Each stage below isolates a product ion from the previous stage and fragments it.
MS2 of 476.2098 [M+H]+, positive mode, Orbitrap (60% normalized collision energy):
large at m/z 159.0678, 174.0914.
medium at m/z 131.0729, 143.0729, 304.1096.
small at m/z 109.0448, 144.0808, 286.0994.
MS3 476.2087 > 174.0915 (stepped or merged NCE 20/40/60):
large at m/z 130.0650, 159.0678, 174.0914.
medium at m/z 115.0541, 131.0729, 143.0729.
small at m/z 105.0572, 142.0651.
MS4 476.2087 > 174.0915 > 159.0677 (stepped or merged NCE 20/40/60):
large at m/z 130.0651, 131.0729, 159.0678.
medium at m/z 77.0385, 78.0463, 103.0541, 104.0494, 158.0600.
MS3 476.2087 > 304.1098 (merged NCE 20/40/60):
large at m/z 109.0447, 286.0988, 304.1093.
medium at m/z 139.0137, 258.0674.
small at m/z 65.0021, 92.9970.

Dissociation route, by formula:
C26H27FN5O3+ -(C15H15FN4O2)-> C11H12NO+ -(CH3)-> C10H9NO+
Q: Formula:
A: C26H26FN5O3
Q: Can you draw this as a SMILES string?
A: C1CCN(Cc2ccc(F)cc2)C(=O)c2cc(C(=O)NCCc3c[nH]c4ccc(OC)cc34)nn21
